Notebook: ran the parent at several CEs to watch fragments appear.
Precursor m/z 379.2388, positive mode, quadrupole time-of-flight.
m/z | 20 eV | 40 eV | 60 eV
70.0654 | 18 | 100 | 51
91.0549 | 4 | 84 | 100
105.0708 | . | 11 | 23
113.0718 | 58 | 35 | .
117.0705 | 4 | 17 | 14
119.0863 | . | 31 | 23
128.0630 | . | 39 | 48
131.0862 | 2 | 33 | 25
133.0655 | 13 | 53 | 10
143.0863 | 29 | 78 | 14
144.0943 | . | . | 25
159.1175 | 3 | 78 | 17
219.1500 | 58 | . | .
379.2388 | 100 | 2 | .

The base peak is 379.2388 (C24H31N2O2+) when the collision energy is low and 91.0549 (C7H7+) when it is high.
Q: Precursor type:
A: [M+H]+
Q: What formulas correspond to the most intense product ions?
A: 219.1500 C13H19N2O+; 159.1175 C12H15+; 144.0943 C11H12+; 143.0863 C11H11+; 133.0655 C9H9O+; 131.0862 C10H11+; 128.0630 C10H8+; 119.0863 C9H11+
Q: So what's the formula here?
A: C24H30N2O2
Q: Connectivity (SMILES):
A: Cc1cccc(C)c1C1CCCN1C(=O)NC(c1ccccc1)C1CCOC1
Q: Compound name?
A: 2-(2,6-dimethylphenyl)-N-[(oxolan-3-yl)(phenyl)methyl]pyrrolidine-1-carboxamide
